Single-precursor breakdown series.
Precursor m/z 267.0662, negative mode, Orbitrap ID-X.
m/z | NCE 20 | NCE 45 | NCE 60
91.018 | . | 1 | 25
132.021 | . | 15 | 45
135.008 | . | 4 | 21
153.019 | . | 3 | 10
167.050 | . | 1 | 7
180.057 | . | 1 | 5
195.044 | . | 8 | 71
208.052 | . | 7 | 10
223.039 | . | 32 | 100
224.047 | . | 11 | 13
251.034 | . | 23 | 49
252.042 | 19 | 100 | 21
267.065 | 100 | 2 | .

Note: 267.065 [C16H11O4-] is the top peak at low CE, replaced by 223.039 [C14H7O3-] once the energy is high.
Precursor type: [M-H]-. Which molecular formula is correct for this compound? C16H12O4. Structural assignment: COc1ccc(-c2coc3cc(O)ccc3c2=O)cc1. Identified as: formononetin.
